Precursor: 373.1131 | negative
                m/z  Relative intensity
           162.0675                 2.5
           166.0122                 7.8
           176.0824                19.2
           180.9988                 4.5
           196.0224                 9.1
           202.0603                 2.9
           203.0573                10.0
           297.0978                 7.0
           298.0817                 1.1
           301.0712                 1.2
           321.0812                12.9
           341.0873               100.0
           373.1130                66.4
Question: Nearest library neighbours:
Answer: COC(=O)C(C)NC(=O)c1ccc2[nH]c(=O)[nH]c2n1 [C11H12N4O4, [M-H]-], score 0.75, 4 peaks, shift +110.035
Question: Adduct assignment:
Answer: [M-H]-
Question: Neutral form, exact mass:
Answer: 374.1202
Question: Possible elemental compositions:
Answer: C15H17F3N4O4 (+0.5 ppm), C10H20F2N6O5S (+5.3 ppm), C14H25Cl2FN2O4 (+7.6 ppm); 117 CHNOPSFCl formulas within 10 ppm
Question: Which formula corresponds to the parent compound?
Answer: C15H17F3N4O4
Question: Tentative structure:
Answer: C(C(NC(=O)Cc1c(C)nc2cc(=O)[nH]n2c1C)C(=O)OC)C(F)(F)F
Question: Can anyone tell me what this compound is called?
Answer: methyl 2-(2-{5,7-dimethyl-2-oxo-1H,2H-pyrazolo[1,5-a]pyrimidin-6-yl}acetamido)-4,4,4-trifluorobutanoate
Question: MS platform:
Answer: Bruker timsTOF Pro 2
Question: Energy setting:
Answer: 20 eV
Question: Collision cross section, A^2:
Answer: 180.7
